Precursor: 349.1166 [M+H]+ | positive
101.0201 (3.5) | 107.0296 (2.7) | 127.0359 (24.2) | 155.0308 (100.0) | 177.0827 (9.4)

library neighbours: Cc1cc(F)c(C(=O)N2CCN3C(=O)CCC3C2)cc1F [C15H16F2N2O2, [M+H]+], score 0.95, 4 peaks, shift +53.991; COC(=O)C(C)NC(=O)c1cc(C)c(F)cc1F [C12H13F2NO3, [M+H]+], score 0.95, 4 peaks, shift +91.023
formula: C18H15F3N2O2
precursor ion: C18H16F3N2O2+
fragments: 177.0827 C10H10FN2+, 155.0308 C8H5F2O+, 127.0359 C7H5F2+
groups: amide; lactam; benzene ring; aryl fluoride
smiles: Cc1cc(C(=O)N2CCC(=O)N(C)c3cc(F)ccc32)c(F)cc1F
instrument: Bruker timsTOF Pro 2
collision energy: stepped 20/40/60 eV
ccs: 173.0
